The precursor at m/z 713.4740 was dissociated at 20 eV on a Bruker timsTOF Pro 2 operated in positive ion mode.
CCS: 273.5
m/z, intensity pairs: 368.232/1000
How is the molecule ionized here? [2M+Na]+. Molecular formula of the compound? C20H31N3O2. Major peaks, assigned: 368.232 C20H31N3NaO2+. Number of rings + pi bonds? 7.
